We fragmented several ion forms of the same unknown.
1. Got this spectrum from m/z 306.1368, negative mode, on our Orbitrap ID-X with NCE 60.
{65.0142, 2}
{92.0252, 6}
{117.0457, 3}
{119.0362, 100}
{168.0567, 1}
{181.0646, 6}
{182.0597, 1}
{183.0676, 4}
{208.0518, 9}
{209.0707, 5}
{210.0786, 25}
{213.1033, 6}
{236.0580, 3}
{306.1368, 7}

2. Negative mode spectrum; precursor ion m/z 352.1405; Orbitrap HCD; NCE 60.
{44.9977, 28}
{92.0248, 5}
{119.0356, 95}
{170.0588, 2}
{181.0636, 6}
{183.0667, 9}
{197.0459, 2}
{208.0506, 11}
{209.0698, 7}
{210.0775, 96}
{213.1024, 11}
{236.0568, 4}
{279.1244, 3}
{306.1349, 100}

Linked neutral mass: 307.1441 from 306.1368 as [M-H]-; 307.1423 from 352.1405 as [M+HCOO]-
formula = C17H17N5O
fragments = from the [M+HCOO]- precursor, 306.1349 C17H16N5O-, 236.0568 C12H6N5O-, 210.0775 C11H8N5-, 119.0356 C5H3N4-
smiles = O=C(Nc1cccc(-c2ccc3nncn3n2)c1)C1CCCC1
